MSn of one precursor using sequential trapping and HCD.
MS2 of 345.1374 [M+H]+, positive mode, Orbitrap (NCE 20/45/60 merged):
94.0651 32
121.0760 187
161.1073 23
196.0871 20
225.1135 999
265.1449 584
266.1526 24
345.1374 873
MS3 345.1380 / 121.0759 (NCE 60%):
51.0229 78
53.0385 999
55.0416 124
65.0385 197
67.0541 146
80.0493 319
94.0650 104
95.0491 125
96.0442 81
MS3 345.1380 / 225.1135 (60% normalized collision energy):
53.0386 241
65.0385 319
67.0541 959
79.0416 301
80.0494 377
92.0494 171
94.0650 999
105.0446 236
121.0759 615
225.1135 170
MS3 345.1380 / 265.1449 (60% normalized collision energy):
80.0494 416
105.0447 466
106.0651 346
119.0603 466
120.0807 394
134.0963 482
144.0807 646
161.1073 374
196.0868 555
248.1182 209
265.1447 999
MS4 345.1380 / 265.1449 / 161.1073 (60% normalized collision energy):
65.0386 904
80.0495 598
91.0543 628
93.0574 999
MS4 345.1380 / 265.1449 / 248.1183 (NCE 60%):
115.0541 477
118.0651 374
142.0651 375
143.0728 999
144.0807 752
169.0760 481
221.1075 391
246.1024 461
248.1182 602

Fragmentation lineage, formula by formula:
C17H21N4O2S+, minus C10H12N2O2S gives C7H9N2+
C17H21N4O2S+, minus C4H8O2S gives C13H13N4+
C17H21N4O2S+, minus CH4O2S gives C16H17N4+, minus H3N gives C16H14N3+
{"formula": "C17H20N4O2S", "smiles": "c1(-c2cccnc2)nc2c(c(N3CCC(S(C)(=O)=O)C3)n1)CCC2"}
